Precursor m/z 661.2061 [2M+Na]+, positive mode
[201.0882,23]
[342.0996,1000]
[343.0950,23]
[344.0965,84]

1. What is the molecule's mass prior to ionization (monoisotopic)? 319.1088
2. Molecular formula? C16H18ClN3O2
3. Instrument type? Bruker timsTOF Pro 2
4. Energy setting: 40 eV
5. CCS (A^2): 249.5
